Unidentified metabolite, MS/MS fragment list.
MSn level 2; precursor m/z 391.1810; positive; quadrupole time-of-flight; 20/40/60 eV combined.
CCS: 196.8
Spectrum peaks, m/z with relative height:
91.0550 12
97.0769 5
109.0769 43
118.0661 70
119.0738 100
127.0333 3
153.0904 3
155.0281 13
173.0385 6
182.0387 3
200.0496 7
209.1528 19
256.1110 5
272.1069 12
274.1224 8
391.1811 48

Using [M+H]+, the arithmetic 391.1810 - 1.0073 gives 390.1737 Da for M.
Formula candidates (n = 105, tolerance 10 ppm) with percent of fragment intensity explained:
C16H27FN4O4S 0.0 ppm, 100%
C12H26N10OS2 +1.2 ppm, 100%
C24H23FN2O2 -1.6 ppm, 99%
C17H20F2N8O +2.3 ppm, 99%
C19H26N4O3S +3.0 ppm, 100%
The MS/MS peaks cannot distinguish C19H26N4O3S from C12H26N10OS2. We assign C19H26N4O3S (+3.0 ppm error, RDBE 9).
Can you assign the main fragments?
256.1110 C11H18N3O2S+, loss of C8H9NO
155.0281 C6H7N2OS+, loss of C13H20N2O2
119.0738 C8H9N+, loss of C11H18N3O3S
118.0661 C8H8N+, loss of C11H19N3O3S
109.0769 C6H9N2+, loss of C13H18N2O3S
97.0769 C5H9N2+, loss of C14H18N2O3S
91.0550 C7H7+, loss of C12H20N4O3S; benzyl/tropylium
Bond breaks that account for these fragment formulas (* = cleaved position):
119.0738 *N1CCc2ccccc21
118.0661 *N1CCc2ccccc21
109.0769 *Cn1nc(C)c(*)c1C
97.0769 *c1c(C)nn(*)c1C
Confirmed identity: N-(butan-2-yl)-2-[4-(2,3-dihydro-1H-indole-1-sulfonyl)-3,5-dimethyl-1H-pyrazol-1-yl]acetamide, C19H26N4O3S, CCC(C)NC(=O)Cn1nc(C)c(S(=O)(=O)N2CCc3ccccc32)c1C
Stereochemistry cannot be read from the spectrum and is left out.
